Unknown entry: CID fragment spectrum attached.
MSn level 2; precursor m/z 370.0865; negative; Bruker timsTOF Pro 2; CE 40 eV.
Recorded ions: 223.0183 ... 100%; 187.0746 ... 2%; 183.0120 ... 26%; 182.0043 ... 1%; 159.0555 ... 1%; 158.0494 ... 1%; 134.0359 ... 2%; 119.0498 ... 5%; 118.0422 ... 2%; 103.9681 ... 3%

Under [M-H]-, neutral M equals 370.0865 + 1.0073 = 371.0938 Da.
Mass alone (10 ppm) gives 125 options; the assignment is C18H17N3O4S, error -0.5 ppm, RDBE 12.
With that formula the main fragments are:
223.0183 C9H7N2O3S-, loss of C9H9NO
183.0120 C8H7O3S-, loss of C10H9N3O
119.0498 C8H7O-, loss of C10H9N3O3S
The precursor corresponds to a C18H17N3O4S species with structure Cc1ccc(-c2nnc(NS(=O)(=O)c3ccc4c(c3)CCO4)o2)c(C)c1.
